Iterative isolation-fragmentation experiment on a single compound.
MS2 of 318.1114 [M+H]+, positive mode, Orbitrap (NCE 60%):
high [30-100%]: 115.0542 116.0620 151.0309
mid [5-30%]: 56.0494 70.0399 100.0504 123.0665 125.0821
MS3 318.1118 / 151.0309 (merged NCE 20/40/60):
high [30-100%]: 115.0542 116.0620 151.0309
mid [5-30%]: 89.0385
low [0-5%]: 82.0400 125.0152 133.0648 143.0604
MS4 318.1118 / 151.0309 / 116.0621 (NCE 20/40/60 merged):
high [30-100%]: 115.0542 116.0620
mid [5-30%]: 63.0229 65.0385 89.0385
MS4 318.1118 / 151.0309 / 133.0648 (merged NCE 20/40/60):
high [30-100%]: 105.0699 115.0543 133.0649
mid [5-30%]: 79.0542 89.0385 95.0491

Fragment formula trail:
C15H17ClN5O+, minus C6H9N5O gives C9H8Cl+, minus Cl gives C9H8+
What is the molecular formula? C15H16ClN5O. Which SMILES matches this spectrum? c1ccc(Cl)c2c1C(NC(=O)N1CCn3cnnc3C1)CC2.
